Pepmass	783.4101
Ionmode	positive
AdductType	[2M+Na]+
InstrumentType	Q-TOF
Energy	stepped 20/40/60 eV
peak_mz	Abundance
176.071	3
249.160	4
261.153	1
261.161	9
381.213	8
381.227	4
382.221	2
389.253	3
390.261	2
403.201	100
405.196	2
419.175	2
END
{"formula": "C23H28N2O3", "smiles": "CC(=O)NCc1ccc(C(=O)N2CCCC(CO)(Cc3ccccc3)C2)cc1"}
